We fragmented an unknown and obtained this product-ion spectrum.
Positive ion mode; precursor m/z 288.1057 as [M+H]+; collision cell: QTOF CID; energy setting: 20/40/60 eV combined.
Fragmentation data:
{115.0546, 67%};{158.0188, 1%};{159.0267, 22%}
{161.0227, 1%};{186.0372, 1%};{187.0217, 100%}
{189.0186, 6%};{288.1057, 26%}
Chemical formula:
C16H17NO2S
Which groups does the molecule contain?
amide; benzene ring; thiophene
Deduced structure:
O=C(NC1CCCOC1)c1cscc1-c1ccccc1
